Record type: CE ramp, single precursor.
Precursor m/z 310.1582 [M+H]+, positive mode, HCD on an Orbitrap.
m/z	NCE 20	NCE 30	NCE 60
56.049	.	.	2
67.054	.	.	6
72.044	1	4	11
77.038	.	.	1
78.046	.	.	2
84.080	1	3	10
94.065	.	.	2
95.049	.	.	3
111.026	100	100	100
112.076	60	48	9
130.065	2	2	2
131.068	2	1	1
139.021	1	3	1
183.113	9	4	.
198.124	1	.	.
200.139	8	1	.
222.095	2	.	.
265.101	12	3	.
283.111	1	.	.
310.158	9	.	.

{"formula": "C15H23N3O2S", "smiles": "Cc1ccc(CNC(=O)C2CCN(C(=O)N(C)C)CC2)s1"}
